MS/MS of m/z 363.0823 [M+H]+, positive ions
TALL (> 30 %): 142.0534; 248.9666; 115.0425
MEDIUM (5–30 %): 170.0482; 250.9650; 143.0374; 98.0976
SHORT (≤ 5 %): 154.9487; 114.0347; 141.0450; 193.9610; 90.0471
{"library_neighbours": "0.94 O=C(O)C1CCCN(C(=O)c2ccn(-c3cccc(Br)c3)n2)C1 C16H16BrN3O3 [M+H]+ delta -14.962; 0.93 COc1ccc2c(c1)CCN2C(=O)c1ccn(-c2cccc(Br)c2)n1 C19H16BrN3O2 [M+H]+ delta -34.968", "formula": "C16H19BrN4O", "rdbe": "9", "groups": "amide, primary amine, benzene ring, piperidine, pyrazole, aryl bromide", "smiles": "CC1CC(N)CCN1C(=O)c1ccn(-c2cccc(Br)c2)n1", "instrument": "Bruker timsTOF Pro 2", "collision_energy": "60 eV", "ccs": "180.7"}
